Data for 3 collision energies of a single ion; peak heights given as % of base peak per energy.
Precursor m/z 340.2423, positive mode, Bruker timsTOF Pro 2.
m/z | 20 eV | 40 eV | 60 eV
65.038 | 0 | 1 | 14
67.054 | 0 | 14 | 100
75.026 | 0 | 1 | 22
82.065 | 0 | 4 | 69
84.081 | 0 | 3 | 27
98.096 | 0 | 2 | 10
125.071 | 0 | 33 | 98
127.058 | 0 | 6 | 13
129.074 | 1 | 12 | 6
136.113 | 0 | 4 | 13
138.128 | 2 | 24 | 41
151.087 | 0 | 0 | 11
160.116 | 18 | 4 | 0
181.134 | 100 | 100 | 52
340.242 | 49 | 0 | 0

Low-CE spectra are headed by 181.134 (C10H17N2O+); high-CE spectra are headed by 67.054 (C5H7+).
Question: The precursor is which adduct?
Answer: [M+H]+
Question: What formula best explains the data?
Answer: C18H33N3OS
Question: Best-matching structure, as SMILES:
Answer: C=C(C)CN1CCC(NC(=O)N(C)C2CCC(SCC)C2)CC1
